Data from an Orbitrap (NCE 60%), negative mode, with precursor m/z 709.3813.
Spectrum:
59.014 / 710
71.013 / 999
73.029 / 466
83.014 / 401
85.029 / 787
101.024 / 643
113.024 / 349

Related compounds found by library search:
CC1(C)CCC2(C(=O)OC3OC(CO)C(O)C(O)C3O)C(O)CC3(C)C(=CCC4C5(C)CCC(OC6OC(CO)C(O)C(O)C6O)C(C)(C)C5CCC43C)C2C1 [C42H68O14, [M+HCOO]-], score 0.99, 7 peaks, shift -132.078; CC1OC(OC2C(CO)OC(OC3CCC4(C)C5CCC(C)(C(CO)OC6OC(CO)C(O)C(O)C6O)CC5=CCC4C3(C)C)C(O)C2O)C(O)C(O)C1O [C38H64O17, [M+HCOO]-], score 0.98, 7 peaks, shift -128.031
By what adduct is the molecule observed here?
[M+HCOO]-
Which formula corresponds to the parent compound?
C36H56O11
Inferred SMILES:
C=C(C)CCC(=O)C(C)(O)C1C(O)CC2(C)C3CC=C4C(CC(O)C(OC5OC(CO)C(O)C(O)C5O)C4(C)C)C3(C)C(=O)CC12C
